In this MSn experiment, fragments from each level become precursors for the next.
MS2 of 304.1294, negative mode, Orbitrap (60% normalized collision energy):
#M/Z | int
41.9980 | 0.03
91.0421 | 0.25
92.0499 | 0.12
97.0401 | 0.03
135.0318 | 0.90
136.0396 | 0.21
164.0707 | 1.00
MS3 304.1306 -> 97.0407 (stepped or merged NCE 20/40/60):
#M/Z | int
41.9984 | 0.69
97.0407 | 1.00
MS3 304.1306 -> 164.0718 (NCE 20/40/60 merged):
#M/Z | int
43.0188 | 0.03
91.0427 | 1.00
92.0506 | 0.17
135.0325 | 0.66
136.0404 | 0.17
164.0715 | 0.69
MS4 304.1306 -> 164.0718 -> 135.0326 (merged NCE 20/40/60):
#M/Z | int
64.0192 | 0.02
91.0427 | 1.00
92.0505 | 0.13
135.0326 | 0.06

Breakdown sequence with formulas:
C15H18N3O4- -(C11H13NO3)-> C4H5N2O-
C15H18N3O4- -(C6H8N2O2)-> C9H10NO2- -(C2H5)-> C7H5NO2-
Which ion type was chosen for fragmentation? [M-H]-. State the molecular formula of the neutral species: C15H19N3O4. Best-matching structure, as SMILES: CCOC(=O)c1ccccc1NC(=O)CC1NCCNC1=O.
